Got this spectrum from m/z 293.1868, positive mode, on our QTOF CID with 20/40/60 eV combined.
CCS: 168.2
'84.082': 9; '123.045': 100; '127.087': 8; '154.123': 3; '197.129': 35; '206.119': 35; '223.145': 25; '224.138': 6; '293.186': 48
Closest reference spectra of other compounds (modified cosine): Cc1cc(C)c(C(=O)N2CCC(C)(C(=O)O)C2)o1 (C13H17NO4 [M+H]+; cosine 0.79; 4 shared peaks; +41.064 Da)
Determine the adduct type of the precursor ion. [M+H]+
Write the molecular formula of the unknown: C16H24N2O3
Fragment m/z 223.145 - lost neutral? C4H6O
SMILES: Cc1coc(C(=O)N2CCCC(NC(=O)C(C)C)C2)c1C
